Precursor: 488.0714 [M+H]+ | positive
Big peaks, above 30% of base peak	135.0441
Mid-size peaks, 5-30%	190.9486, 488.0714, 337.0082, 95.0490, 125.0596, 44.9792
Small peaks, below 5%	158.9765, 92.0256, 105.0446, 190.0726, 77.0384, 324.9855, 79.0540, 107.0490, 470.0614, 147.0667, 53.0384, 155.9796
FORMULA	C22H19Cl2N5O2S
FRAGMENTS	190.9486 C7H5Cl2S+, 135.0441 C8H7O2+, 95.0490 C6H7O+
RDBE	15
SMILES	COc1ccc(C(=O)NCCc2nnc3ccc(SCc4ccc(Cl)cc4Cl)nn23)cc1
INSTRUMENT	Orbitrap ID-X
COLLISION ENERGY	stepped or merged NCE 20/30/60
